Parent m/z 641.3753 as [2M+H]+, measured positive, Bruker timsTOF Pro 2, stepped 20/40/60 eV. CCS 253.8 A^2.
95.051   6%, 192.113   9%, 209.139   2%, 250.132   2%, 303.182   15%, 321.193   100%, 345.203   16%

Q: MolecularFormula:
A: C16H24N4O3
Q: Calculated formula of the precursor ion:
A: C32H49N8O6+
Q: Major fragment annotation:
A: 321.193 C16H25N4O3+, 303.182 C16H23N4O2+, 192.113 C10H14N3O+, 95.051 C6H7O+
Q: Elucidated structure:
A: Cn1nc(C2CC(O)C(CNC(=O)C=C3CCC3)C2)n(C)c1=O
